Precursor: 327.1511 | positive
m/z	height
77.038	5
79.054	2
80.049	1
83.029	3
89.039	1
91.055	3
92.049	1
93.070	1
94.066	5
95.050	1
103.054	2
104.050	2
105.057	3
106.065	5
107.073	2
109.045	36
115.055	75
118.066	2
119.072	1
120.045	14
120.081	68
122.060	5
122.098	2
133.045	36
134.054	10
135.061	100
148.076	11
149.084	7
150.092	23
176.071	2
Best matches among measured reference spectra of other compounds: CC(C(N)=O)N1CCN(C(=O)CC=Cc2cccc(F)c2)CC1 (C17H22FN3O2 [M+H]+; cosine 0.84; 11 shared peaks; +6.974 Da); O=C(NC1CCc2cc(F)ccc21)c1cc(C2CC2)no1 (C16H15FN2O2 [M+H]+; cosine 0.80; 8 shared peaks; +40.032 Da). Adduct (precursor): [M+H]+. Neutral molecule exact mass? 326.1431. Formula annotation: C19H19FN2O2. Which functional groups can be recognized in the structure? amide, aniline nitrogen, benzene ring, aryl fluoride. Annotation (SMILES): CN1CCOc2ccc(C(=O)NC3CCc4cc(F)ccc43)cc21. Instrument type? Bruker timsTOF Pro 2. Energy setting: 60 eV. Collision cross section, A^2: 180.7.
